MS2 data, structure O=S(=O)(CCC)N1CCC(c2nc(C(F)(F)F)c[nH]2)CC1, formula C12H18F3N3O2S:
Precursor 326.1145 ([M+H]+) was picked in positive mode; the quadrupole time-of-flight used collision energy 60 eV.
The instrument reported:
82.0661: 33, 112.0225: 23, 117.0265: 10, 137.0329: 9, 143.0421: 100, 150.0407: 9, 155.0419: 8, 157.0578: 15
163.0484: 77, 175.0486: 9, 183.0733: 14, 203.0796: 8
CCS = 167.1
